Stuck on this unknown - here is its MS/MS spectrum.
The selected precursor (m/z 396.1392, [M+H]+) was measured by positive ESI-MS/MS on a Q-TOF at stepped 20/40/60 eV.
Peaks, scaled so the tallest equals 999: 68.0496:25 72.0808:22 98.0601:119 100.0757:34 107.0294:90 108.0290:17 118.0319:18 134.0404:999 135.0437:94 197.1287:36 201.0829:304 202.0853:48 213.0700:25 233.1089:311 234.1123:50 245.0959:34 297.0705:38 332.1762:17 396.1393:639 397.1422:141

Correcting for [M+H]+, the parent compound comes out at 396.1392 - 1.0073 = 395.1319 Da.
Elemental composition C18H22FN3O4S (+1.1 ppm, RDBE 9), picked from 136 formulas within 10 ppm.
Fragment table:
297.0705 C13H14FN2O3S+, loss of C5H9NO
197.1287 C10H17N2O2+, loss of C8H6FNO2S
134.0404 C8H5FN+, loss of C10H18N2O4S
107.0294 C7H4F+, loss of C11H19N3O4S
100.0757 C5H10NO+, loss of C13H13FN2O3S
98.0601 C5H8NO+, loss of C13H15FN2O3S
Bond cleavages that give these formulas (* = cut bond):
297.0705 *C1CC(OC)CN1S(=O)(=O)Cc1cc(C#N)ccc1F
197.1287 *N1CC(OC)CC1C(=O)N1CCCC1
134.0404 *Cc1cc(C#N)ccc1F
107.0294 *Cc1cc(*)ccc1F
The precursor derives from 4-fluoro-3-({[(2S,4S)-4-methoxy-2-(pyrrolidine-1-carbonyl)pyrrolidin-1-yl]sulfonyl}methyl)benzonitrile (C18H22FN3O4S), SMILES COC1CC(C(=O)N2CCCC2)N(S(=O)(=O)Cc2cc(C#N)ccc2F)C1.
